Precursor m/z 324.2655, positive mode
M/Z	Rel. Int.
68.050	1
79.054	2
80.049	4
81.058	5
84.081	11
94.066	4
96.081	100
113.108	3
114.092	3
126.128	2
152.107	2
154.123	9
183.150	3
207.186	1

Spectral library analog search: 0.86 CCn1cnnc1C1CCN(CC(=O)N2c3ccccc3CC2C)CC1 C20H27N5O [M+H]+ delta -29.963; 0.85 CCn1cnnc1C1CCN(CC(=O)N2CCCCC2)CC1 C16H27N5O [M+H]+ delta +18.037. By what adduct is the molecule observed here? [M+H]+. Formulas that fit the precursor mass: C15H34FN3O3 (-0.6 ppm), C11H33N9S (+0.8 ppm), C18H33N3O2 (+2.9 ppm), C11H30FN9O (+7.7 ppm), C23H33N (-9.5 ppm); 7 CHNOPSFCl formulas within 10 ppm. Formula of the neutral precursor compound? C18H33N3O2. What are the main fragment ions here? 154.123 C9H16NO+; 96.081 C6H10N+; 84.081 C5H10N+. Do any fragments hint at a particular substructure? 84.081 = tetrahydropyridinium (piperidine type). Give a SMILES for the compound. CC1CC(C)CN(C(=O)CN2CCCC(NC(=O)C(C)C)C2)C1. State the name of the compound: N-{1-[2-(3,5-dimethylpiperidin-1-yl)-2-oxoethyl]piperidin-3-yl}-2-methylpropanamide. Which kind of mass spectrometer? Bruker timsTOF Pro 2. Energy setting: 60 eV. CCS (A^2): 186.8.
